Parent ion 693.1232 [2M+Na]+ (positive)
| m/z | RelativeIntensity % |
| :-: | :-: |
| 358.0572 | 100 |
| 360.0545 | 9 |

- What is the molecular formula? C15H14ClN3O4
- Unsaturation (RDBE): 10
- Instrument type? Bruker timsTOF Pro 2
- Energy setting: 40 eV
- CCS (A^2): 242.7
